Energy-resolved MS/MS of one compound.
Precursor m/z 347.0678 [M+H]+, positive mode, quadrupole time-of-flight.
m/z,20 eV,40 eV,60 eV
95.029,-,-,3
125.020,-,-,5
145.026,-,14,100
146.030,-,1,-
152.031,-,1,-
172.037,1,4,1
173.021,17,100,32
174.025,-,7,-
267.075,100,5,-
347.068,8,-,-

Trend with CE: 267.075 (C13H10F3N2O+) dominant early, 145.026 (C7H4F3+) dominant late.
Fragment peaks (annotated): 267.075 C13H10F3N2O+, 145.026 C7H4F3+
Neutral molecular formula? C14H13F3N2O3S
What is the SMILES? CS(=O)(=O)C1(c2noc(-c3ccc(F)c(C(F)F)c3)n2)CCC1
Name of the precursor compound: 5-[3-(difluoromethyl)-4-fluorophenyl]-3-(1-methanesulfonylcyclobutyl)-1,2,4-oxadiazole
